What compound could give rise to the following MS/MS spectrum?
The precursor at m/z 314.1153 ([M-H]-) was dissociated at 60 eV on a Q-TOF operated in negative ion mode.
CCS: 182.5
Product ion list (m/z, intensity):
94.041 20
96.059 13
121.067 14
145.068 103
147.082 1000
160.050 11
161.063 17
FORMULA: C16H17N3O4
SMILES: Cc1cc2c(cc1C)C(C(=O)Nc1ccn(CC(=O)O)n1)CO2
